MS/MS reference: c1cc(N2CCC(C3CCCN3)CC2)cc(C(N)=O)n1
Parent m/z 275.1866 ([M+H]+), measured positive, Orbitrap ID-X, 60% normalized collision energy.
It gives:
# LARGE, over 30%
70.0648 [C4H8N+]
# MEDIUM, 5 to 30%
136.1118 [C9H14N+], 230.1654 [C14H20N3+], 122.0709 [C6H8N3+], 133.0757 [C8H9N2+], 107.0600 [C6H7N2+], 67.0539 [C5H7+]
# SMALL, up to 5%
161.1071 [C10H13N2+]
